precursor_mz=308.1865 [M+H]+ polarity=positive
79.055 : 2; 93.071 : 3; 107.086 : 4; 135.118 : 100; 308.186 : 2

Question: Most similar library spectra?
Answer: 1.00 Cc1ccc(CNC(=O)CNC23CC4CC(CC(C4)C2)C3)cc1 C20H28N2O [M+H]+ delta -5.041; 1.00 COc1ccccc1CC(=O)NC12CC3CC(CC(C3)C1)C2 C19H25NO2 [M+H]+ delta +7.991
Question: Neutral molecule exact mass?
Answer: 307.1784
Question: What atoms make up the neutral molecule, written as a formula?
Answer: C17H25NO4
Question: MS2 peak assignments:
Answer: 135.118 C10H15+; 107.086 C8H11+; 93.071 C7H9+
Question: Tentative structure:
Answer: O=C(O)C1(O)CCN(C(=O)C23CC4CC(CC(C4)C2)C3)CC1
Question: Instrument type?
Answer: Bruker timsTOF Pro 2
Question: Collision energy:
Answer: 40 eV
Question: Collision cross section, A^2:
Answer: 173.1
